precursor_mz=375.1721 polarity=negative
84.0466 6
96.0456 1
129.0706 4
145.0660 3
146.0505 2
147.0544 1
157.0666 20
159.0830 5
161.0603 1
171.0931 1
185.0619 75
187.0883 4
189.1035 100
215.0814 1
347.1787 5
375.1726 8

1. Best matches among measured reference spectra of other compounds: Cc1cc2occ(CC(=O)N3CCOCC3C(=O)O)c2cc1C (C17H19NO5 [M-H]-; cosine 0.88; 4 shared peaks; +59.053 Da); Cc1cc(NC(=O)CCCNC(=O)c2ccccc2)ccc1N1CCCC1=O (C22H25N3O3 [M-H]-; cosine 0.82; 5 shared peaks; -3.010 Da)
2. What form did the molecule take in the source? [M-H]-
3. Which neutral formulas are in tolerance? C16H30ClN4O2P (-0.3 ppm), C23H24N2O3 (+1.8 ppm), C18H30F2N2S2 (-6.6 ppm), C19H20N8O (+9.0 ppm); 79 CHNOPSFCl formulas within 10 ppm
4. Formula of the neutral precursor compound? C23H24N2O3
5. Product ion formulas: 347.1787 C22H23N2O2-, 189.1035 C11H13N2O-, 185.0619 C12H9O2-, 157.0666 C11H9O-, 84.0466 C4H6NO-
6. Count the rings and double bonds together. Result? 13
7. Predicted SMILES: Cc1ccc2c(CC(=O)Nc3cccc(CN4CCCC4=O)c3)coc2c1C
8. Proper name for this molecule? 2-(6,7-dimethyl-1-benzofuran-3-yl)-N-{3-[(2-oxopyrrolidin-1-yl)methyl]phenyl}acetamide
9. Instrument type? Bruker timsTOF Pro 2
10. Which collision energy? 40 eV
11. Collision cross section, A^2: 204.5
